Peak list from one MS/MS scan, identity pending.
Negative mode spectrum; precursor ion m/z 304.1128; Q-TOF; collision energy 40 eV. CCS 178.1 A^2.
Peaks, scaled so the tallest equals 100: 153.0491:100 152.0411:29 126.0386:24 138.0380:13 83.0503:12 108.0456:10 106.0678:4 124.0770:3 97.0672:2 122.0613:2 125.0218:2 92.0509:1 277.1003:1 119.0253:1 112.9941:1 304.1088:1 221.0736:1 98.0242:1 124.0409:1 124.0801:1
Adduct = [M-H]-
Neutral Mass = 305.1198
Fragments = 153.0491 C7H9N2S-, 152.0411 C7H8N2S-, 138.0380 C7H8NS-, 126.0386 C6H8NS-, 108.0456 C6H6NO-
Formula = C15H19N3O2S
Rdbe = 8
Groups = amide; thiazole
Smiles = Cc1noc(C)c1CCC(=O)Nc1nc2c(s1)CCCC2
